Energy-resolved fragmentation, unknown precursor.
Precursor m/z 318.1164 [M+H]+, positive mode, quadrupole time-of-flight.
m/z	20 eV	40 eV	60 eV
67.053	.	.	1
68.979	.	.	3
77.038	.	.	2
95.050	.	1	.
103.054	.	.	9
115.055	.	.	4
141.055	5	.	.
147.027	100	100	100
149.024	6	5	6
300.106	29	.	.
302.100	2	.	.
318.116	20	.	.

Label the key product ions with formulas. 300.106 C17H18NO2S+; 147.027 C9H7S+. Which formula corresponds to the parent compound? C17H19NO3S. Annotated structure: CN(Cc1csc2ccccc12)C(=O)C1CCC(C(=O)O)C1.
